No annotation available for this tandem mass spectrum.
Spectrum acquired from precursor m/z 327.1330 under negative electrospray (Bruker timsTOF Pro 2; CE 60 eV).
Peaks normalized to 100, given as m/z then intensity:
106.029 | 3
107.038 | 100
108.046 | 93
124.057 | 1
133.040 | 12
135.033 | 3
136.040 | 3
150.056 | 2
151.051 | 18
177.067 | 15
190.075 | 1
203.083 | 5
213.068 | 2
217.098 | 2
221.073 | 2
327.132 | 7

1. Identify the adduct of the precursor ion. [M-H]-
2. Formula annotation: C16H19F3N2O2
3. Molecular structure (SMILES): Cc1cncc(C(=O)N2C3CCC2CC(CC(F)(F)F)C3)c1O
